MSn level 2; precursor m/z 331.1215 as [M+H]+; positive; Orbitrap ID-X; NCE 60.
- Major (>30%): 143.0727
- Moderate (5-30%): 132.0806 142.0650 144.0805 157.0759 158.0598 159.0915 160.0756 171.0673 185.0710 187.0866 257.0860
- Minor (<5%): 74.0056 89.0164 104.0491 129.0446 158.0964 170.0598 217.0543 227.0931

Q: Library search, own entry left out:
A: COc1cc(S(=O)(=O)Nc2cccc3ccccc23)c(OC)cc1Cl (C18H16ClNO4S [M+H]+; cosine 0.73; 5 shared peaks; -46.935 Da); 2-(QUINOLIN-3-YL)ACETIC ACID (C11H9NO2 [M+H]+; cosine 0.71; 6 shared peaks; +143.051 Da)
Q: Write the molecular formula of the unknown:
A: C16H18N4O2S
Q: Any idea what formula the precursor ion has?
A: C16H19N4O2S+
Q: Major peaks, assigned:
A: 160.0756 C10H10NO+; 158.0598 C10H8NO+; 143.0727 C10H9N+
Q: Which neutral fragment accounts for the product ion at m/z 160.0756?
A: C6H9N3OS
Q: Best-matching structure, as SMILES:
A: CCC(=O)N1c2ccccc2-c2nnc(SC)nc2OC1CC
